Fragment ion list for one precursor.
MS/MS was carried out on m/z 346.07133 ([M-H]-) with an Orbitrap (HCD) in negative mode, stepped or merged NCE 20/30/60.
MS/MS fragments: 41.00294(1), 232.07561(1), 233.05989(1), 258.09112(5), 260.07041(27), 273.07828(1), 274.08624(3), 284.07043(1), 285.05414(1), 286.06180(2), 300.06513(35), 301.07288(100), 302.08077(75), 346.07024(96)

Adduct [M-H]- -> M = 346.07133 + 1.0073 = 347.0786 Da
Entry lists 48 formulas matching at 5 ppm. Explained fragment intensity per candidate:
C10H11F2N7O5 -1.1 ppm, 100%
C12H14F5NO5 -1.7 ppm, 100%
C20H13NO5 -2.2 ppm, 100%
C11H15FN5O5P -2.5 ppm, 100%
C12H15ClFN5O4 -3.0 ppm, 100%
Equal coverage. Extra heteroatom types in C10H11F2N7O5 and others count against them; C20H13NO5 stands (-2.2 ppm, RDBE 15).
Fragments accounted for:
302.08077 C19H12NO3-, loss of carbon dioxide (CO2)
301.07288 C19H11NO3-, loss of CHO2
300.06513 C19H10NO3-, loss of formic acid (or H2O + CO) (CH2O2)
274.08624 C18H12NO2-, loss of C2O3
258.09112 C18H12NO-, loss of C2O4
The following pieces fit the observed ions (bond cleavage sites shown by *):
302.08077 *c1cc(N)ccc1C1(*)c2ccc(O)cc2Oc2cc(O)ccc21
301.07288 *c1cc(N)ccc1C1(*)c2ccc(O)cc2Oc2cc(O)ccc21
300.06513 *c1cc(N)ccc1C1(*)c2ccc(O)cc2Oc2cc(O)ccc21
So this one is 5-Aminofluorescein, C20H13NO5, with SMILES Nc1ccc2c(c1)C(=O)OC21c2ccc(O)cc2Oc2cc(O)ccc21.
Caveat: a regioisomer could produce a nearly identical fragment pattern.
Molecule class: Organoheterocyclic compounds > Benzopyrans > 1-benzopyrans
